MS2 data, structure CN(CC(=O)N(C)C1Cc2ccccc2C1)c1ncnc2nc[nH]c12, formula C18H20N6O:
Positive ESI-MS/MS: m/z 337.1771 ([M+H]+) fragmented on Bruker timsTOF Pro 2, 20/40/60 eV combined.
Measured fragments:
94.0410 2
119.0362 6 C5H3N4+
121.0518 6 C5H5N4+
134.0595 3
135.0675 11
148.0628 3 C6H6N5+
162.0786 100 C7H8N5+
190.0735 69 C8H8N5O+
337.1782 25 C18H21N6O+
Collision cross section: 184.6
